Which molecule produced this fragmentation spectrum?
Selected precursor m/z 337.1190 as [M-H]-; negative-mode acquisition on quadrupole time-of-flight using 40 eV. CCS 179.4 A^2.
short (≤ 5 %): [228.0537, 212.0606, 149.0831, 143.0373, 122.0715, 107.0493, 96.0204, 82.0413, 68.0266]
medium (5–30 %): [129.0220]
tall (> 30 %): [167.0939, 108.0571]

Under [M-H]-, neutral M equals 337.1190 + 1.0073 = 338.1263 Da.
Accurate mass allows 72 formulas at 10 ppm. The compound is C14H19ClN6O2 (+1.4 ppm, 8 rings plus double bonds).
Assign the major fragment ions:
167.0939 C7H11N4O-, loss of C7H7ClN2O
149.0831 C7H9N4-, loss of C7H9ClN2O2
129.0220 C5H6ClN2-, loss of C9H12N4O2
108.0571 C5H6N3-, loss of C9H12ClN3O2
What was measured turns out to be C(NC(=O)Cn1nc(C)c(Cl)c1C)C1CCC(c2ncn[nH]2)O1, i.e. C14H19ClN6O2.
